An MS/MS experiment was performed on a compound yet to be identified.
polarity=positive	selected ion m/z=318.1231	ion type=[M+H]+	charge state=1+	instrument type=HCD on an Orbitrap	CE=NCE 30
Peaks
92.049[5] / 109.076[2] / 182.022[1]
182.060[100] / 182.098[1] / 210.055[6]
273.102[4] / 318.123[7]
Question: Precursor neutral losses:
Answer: CH3NO (formamide (or NH3 + CO)) to 273.102
Question: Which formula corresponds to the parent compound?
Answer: C19H15N3O2
Question: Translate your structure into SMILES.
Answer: c1ccc2cccc3c2c1C(=O)N3CC(=O)NCc1cccnc1
Question: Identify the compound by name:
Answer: 2-(2-oxobenzo[cd]indol-1(2H)-yl)-N-(3-pyridinylmethyl)acetamide
